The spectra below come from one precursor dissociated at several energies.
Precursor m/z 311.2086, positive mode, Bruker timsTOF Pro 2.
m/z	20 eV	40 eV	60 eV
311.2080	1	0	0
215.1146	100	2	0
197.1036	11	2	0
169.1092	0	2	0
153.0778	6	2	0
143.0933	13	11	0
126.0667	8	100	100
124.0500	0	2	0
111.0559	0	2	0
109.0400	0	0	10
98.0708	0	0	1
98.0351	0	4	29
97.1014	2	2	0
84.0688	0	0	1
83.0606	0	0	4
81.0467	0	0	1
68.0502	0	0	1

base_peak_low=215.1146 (C8H15N4O3+); base_peak_high=126.0667 (C5H8N3O+)
Q: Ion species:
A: [M+H]+
Q: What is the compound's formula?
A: C15H26N4O3
Q: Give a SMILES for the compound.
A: O=c1nc(CCCNC(=O)C(C)OC2CCCCCC2)[nH][nH]1
Q: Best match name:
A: 2-(cycloheptyloxy)-N-[3-(5-oxo-2,5-dihydro-1H-1,2,4-triazol-3-yl)propyl]propanamide
